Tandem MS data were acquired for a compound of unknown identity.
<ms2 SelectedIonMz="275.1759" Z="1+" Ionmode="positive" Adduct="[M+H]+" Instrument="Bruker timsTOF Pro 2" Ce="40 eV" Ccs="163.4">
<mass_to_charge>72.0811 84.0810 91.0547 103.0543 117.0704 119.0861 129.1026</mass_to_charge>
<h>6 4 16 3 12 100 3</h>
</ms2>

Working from [M+H]+: M = 275.1759 - 1.0073 = 274.1686 Da.
How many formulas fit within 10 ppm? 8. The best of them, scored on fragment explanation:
C9H22N8S -0.7 ppm, 87%
C16H22N2O2 +1.8 ppm, 100%
C13H23FN2O3 -2.4 ppm, 9%
C11H23ClN6 +4.9 ppm, 7%
C9H19FN8O +7.4 ppm, 89%
Record: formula C16H22N2O2; mass accuracy +1.8 ppm; RDBE 7; chosen by fragment support.
Main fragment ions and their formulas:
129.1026 C6H13N2O+, loss of C10H10O
119.0861 C9H11+, loss of C7H12N2O2
117.0704 C9H9+, loss of C7H14N2O2
91.0547 C7H7+, loss of C9H16N2O2; benzyl/tropylium
84.0810 C5H10N+, loss of C11H13NO2
72.0811 C4H10N+, loss of C12H13NO2
Observed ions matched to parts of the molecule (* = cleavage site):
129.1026 *N1CC(=O)NCC1(C)C
119.0861 *C(C)c1ccccc1C
117.0704 *C(C)c1ccccc1C
91.0547 *c1ccccc1C
With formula C16H22N2O2, the structure that explains the spectrum is Cc1ccccc1C(C)C(=O)N1CC(=O)NCC1(C)C.
